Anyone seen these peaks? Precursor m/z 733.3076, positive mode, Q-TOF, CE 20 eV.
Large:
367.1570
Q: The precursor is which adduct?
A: [2M+H]+
Q: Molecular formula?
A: C20H19FN4O2
Q: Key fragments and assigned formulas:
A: 367.1570 C20H20FN4O2+
